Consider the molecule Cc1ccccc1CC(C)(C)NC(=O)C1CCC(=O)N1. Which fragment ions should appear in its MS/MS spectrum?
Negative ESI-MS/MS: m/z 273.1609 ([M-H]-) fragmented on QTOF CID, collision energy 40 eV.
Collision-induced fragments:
- High (> 30 %): 105.0716 [C8H9-] 126.0558 [C6H8NO2-] 127.0509 [C5H7N2O2-] 167.0855
- Mid (5–30 %): 108.0455 [C6H6NO-] 109.0396 [C5H5N2O-] 167.0824 [C8H11N2O2-]
- Low (≤ 5 %): 226.0985 [C15H14O2-]
